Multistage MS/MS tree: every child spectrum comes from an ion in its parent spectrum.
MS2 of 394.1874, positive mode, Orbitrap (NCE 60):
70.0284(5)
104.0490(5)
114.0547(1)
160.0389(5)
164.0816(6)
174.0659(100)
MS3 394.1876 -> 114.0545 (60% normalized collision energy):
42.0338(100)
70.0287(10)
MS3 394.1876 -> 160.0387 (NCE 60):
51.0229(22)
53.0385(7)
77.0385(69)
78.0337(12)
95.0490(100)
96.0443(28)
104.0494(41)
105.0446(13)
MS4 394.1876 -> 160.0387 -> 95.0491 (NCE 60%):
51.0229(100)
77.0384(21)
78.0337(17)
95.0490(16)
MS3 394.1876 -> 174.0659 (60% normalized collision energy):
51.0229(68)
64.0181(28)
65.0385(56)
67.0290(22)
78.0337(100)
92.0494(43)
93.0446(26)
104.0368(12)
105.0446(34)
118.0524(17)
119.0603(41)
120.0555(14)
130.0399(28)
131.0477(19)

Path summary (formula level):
C21H24N5O3+ -(C16H16N4O)-> C5H8NO2+
C21H24N5O3+ -(C12H18N4O)-> C9H6NO2+
C21H24N5O3+ -(C12H16N2O2)-> C9H8N3O+
adduct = [M+H]+
formula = C21H23N5O3
smiles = n1cc(C(=O)Nc2cccc(C(=O)N3CCOCC3)c2C)cc2c(C)nn(C)c12
